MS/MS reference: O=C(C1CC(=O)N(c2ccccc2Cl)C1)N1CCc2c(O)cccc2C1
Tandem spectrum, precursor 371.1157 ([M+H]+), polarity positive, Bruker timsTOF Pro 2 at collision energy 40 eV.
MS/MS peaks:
m/z=77.039 int=3 ann=C6H5+
m/z=100.040 int=4 ann=C4H6NO2+
m/z=105.071 int=3 ann=C8H9+
m/z=133.066 int=5 ann=C9H9O+
m/z=140.027 int=100 ann=C7H7ClN+
m/z=150.092 int=13 ann=C9H12NO+
m/z=204.103 int=19 ann=C12H14NO2+
m/z=232.097 int=5 ann=C13H14NO3+
